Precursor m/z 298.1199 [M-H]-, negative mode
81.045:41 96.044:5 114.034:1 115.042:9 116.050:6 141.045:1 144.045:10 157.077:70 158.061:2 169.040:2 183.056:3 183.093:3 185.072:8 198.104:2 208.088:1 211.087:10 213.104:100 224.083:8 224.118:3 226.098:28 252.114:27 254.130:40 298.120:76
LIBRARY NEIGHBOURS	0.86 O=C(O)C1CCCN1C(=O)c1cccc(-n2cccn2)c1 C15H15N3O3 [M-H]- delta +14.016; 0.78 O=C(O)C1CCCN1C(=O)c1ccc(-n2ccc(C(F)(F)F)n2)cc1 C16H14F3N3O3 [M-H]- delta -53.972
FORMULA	C16H17N3O3
SMILES	Cc1ccn(-c2cccc(C(=O)N3CCCC3C(=O)O)c2)n1
INSTRUMENT	Bruker timsTOF Pro 2
COLLISION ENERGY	stepped 20/40/60 eV
CCS	173.5
